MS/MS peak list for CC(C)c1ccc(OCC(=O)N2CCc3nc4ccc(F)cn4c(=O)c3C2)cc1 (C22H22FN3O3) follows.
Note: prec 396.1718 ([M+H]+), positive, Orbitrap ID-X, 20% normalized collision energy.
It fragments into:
intense [30-100%]: [396.1709]
moderate [5-30%]: [203.0612]
faint [0-5%]: [191.0611, 220.0878, 218.0723]
